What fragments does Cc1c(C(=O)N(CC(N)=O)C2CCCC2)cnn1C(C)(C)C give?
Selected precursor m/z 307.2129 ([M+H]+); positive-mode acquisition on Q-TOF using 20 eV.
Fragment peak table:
109.0401	389	C5H5N2O+
143.1186	724	C7H15N2O+
165.1026	328	C9H13N2O+
206.1286	127	C11H16N3O+
234.1240	999	C12H16N3O2+
251.1502	384	C12H19N4O2+
290.1857	122	C16H24N3O2+
307.2133	75	C16H27N4O2+
